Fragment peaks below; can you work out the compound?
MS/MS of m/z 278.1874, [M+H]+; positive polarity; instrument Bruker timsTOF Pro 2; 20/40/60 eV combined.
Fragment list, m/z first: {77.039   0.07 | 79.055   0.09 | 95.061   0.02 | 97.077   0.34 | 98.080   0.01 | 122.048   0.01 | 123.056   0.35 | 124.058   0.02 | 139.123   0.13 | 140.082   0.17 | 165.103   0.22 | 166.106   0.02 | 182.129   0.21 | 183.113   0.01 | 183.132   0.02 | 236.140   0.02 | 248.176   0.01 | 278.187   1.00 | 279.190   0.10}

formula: C15H23N3O2
smiles: CCCn1nc(C)c(C(=O)NC2C=CC(CO)C2)c1C
